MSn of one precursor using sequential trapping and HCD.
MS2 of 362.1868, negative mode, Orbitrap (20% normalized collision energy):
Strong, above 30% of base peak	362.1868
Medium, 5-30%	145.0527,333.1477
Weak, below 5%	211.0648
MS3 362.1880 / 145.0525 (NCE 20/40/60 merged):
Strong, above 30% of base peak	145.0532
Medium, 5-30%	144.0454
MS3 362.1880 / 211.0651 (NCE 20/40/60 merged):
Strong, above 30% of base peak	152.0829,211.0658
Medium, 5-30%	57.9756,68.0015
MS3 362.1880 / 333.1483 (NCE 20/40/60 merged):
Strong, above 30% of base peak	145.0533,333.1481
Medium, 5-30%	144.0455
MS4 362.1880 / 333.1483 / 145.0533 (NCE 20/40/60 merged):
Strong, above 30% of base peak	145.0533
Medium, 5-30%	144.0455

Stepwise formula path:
C22H24N3O2-, minus C13H17N2O gives C9H7NO-
C22H24N3O2-, minus C2H5 gives C20H19N3O2-, minus C11H12N2O gives C9H7NO-
adduct	[M-H]-
formula	C22H25N3O2
smiles	C(=O)(Cc1c[nH]c2cccc(OCC)c12)NCC1(c2ccccn2)CCC1
